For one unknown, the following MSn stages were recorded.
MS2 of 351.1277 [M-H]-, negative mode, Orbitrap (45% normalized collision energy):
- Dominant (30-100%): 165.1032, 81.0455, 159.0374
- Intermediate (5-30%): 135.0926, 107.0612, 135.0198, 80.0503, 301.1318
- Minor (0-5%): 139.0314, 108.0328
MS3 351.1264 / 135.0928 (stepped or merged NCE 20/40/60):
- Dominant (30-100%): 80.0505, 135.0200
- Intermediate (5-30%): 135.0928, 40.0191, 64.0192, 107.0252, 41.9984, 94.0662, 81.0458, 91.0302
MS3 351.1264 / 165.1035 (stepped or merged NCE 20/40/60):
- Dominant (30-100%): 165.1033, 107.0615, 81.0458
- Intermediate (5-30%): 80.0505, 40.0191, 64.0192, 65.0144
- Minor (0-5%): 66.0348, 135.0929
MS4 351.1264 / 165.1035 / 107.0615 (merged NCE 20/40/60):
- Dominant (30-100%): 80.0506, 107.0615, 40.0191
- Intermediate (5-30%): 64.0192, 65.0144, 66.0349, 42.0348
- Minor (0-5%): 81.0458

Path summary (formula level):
C16H17F2N4O3-, minus C8H6F2N2O3 gives C8H11N2-
C16H17F2N4O3-, minus C7H4F2N2O2 gives C9H13N2O-, minus C3H6O gives C6H7N2-
- Molecular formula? C16H18F2N4O3
- Give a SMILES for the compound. Cc1c(C(=O)Nc2ccc(OC(F)F)nc2)cnn1C1CCOCC1
